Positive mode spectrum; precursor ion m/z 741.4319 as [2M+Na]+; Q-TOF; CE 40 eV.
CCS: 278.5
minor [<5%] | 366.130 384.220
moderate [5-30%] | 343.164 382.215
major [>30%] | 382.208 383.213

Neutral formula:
C20H29N3O3
